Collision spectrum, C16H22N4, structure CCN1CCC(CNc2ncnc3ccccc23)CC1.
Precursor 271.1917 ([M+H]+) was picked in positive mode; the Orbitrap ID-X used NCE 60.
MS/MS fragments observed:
strong (>30%): 126.1273
medium (5-30%): 58.0649 69.0696 72.0804 84.0804 97.0883 98.0961
weak (<5%): 82.0648
